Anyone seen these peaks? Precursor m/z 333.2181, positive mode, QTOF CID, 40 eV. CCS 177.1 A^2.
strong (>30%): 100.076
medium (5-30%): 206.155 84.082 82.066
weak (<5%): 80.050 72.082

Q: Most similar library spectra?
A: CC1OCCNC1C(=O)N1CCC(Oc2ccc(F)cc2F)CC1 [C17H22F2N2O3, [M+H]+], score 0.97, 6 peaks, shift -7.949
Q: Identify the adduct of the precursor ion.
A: [M+H]+
Q: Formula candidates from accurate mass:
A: C19H28N2O3 (+2.5 ppm), C17H30F2N2S (+3.2 ppm), C12H25FN8O2 (+7.1 ppm), C19H31ClF2 (+7.8 ppm), C16H29F5O (-9.1 ppm); 19 CHNOPSFCl formulas within 10 ppm
Q: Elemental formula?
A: C19H28N2O3
Q: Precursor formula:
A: C19H29N2O3+
Q: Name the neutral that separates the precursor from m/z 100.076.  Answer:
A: C14H19NO2
Q: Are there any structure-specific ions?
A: 84.082 = tetrahydropyridinium (piperidine type)
Q: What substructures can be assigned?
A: amide; secondary amine; benzene ring; piperidine; morpholine
Q: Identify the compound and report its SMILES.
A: c1(OC2CCN(C(=O)C3NCCOC3C)CC2)cc(C)ccc1C
